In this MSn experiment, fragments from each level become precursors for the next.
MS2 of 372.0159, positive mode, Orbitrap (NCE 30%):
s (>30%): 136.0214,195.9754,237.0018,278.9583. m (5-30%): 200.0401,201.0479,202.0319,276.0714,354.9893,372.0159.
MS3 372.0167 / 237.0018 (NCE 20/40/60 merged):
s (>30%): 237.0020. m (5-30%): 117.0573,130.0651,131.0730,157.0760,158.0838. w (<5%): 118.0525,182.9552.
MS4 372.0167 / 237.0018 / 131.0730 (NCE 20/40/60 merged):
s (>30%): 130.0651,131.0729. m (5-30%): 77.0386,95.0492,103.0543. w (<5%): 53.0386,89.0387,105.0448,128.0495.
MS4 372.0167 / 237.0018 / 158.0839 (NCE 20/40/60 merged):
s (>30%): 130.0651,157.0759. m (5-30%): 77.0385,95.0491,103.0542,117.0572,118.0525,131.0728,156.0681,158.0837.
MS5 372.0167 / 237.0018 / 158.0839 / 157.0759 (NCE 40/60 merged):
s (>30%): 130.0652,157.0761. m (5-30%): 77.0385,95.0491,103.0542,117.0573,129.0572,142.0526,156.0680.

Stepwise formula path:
C17H15BrN3S+, minus C7H5NS gives C10H10BrN2+, minus Br gives C10H10N2+, minus H gives C10H9N2+
So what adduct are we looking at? [M+H]+. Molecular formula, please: C17H14BrN3S. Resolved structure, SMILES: Cc1c(C(=S)Nc2ccccc2)cnn1-c1ccc(Br)cc1.
